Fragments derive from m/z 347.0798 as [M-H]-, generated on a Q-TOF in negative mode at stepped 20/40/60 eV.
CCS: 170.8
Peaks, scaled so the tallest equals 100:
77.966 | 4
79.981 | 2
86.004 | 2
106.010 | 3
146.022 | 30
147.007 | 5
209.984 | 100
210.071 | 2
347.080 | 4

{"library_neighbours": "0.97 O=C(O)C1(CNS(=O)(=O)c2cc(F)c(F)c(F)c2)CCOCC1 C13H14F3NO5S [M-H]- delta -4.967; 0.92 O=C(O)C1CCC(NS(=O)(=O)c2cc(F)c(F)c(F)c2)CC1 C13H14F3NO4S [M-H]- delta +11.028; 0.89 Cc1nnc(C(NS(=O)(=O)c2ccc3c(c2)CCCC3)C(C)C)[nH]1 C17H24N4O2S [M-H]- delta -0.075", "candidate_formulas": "C12H18Cl2N6O2 (+0.7 ppm), C13H15F3N4O2S (+0.8 ppm), C11H12N10O2S (+1.5 ppm), C12H13N8O3P (+6.5 ppm), C12H23ClFO6P (-9.8 ppm); 108 CHNOPSFCl formulas within 10 ppm", "formula": "C13H15F3N4O2S", "fragments": "209.984 C6H3F3NO2S-; 77.966 NO2S-", "smiles": "Cc1nnc(C(NS(=O)(=O)c2cc(F)c(F)c(F)c2)C(C)C)[nH]1"}
